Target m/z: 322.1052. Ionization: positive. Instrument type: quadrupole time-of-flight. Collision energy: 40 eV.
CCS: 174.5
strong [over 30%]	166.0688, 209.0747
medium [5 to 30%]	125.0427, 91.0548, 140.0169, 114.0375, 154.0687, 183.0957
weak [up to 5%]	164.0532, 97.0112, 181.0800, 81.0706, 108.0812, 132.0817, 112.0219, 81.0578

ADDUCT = [M+H]+
NEUTRAL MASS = 321.0970
FRAGMENTS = 209.0747 C10H13N2OS+; 183.0957 C9H15N2S+; 166.0688 C9H12NS+; 164.0532 C9H10NS+; 154.0687 C8H12NS+; 140.0169 C6H6NOS+; 125.0427 C7H9S+; 114.0375 C5H8NS+
FORMULA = C15H19N3OS2
SMILES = Cc1nc2c(s1)CCCC2CNC(=O)Nc1cscc1C
